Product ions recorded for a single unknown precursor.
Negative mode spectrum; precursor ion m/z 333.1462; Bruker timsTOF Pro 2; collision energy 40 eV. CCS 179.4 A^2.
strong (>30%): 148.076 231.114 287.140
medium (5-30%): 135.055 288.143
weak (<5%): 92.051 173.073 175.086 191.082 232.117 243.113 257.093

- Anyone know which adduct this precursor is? [M+HCOO]-
- Molecular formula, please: C16H20N2O3
- Please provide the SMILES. CCC(=O)Nc1cccc(C(=O)NC2CC3CCC2O3)c1
